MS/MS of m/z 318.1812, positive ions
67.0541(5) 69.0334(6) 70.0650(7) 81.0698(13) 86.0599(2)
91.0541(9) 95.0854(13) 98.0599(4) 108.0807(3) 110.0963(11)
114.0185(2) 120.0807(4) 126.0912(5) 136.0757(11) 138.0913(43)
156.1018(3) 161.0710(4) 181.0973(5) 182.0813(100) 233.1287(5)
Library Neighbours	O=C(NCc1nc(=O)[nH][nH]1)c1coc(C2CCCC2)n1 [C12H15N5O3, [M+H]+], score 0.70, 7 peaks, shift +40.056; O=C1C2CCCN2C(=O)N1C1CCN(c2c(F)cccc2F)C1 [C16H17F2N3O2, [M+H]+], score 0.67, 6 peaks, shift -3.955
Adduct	[M+H]+
Candidate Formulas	C17H23N3O3 (-0.1 ppm), C14H27ClF3NO (+1.9 ppm), C12H26F3N3OS (-3.0 ppm); 13 CHNOPSFCl formulas within 5 ppm
Formula	C17H23N3O3
Fragments	138.0913 C8H12NO+; 136.0757 C8H10NO+; 110.0963 C7H12N+; 95.0854 C7H11+; 91.0541 C7H7+; 81.0698 C6H9+; 70.0650 C4H8N+; 69.0334 C4H5O+
Diagnostic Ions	70.0650 = pyrrolinium (proline/pyrrolidine immonium)
Smiles	O=C(c1coc(C2CCCC2)n1)N1CCC(N2CCCC2=O)C1
Instrument	Orbitrap ID-X
Collision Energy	45% (normalized)
